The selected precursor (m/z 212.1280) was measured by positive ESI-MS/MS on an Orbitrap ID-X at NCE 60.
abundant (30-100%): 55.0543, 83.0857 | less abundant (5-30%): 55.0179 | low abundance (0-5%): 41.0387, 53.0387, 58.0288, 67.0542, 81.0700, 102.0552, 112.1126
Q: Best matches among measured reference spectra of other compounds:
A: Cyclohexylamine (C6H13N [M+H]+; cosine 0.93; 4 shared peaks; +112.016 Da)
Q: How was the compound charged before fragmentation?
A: [M+H]+
Q: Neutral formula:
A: C11H17NO3
Q: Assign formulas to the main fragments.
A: 83.0857 C6H11+; 58.0288 C2H4NO+; 55.0543 C4H7+; 55.0179 C3H3O+
Q: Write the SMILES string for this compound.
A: O=C(O)C1CN(C(=O)C2CCCCC2)C1
